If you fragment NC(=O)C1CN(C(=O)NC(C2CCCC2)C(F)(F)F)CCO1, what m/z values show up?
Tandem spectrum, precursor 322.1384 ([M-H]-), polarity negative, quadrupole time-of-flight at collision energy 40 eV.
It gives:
over 30%: 111.057 [C5H7N2O-], 129.067 [C5H9N2O2-] | 5 to 30%: 72.010 [C2H2NO2-], 74.026 [C2H4NO2-], 95.026 [C4H3N2O-] | up to 5%: 84.046 [C4H6NO-], 86.025 [C3H4NO2-], 86.062 [C4H8NO-], 93.046 [C5H5N2-], 94.066 [C6H8N-], 109.041 [C5H5N2O-], 146.078 [C7H10F2N-]
